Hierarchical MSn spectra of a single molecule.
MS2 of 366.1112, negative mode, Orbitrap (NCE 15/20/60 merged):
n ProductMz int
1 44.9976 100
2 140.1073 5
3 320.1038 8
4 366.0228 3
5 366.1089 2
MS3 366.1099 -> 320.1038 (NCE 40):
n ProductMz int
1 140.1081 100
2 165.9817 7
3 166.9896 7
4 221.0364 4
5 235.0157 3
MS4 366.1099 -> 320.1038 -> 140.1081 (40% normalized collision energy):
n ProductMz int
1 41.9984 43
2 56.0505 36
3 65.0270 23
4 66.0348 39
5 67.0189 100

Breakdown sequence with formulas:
C14H19F3N3O3S- -(CH2O2)-> C13H17F3N3OS- -(C5H3F3N2S)-> C8H14NO-
Q: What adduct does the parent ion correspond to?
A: [M+HCOO]-
Q: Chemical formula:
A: C13H18F3N3OS
Q: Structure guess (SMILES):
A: CC(C)(C)NC(=O)C1CCN(c2nc(C(F)(F)F)cs2)C1
